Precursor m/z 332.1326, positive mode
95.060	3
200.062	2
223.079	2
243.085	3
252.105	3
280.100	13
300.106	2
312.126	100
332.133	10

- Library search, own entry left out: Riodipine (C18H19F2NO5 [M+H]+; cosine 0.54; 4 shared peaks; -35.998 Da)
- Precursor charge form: [M+H]+
- Possible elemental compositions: C13H16F3N5O2 (-0.9 ppm), C11H27ClN3O2PS (+0.9 ppm), C8H17ClF3N9 (+1.7 ppm), C10H23ClFN5O2S (+2.5 ppm), C9H23FN5O3PS (+3.0 ppm); 26 CHNOPSFCl formulas within 5 ppm
- Neutral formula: C13H16F3N5O2
- Losses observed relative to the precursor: FH (hydrogen fluoride) to 312.126
- SMILES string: COC(C(=O)NCc1cc(C(F)(F)F)nn1C)c1cnn(C)c1
- Instrument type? Orbitrap ID-X
- Energy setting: 20% (normalized)
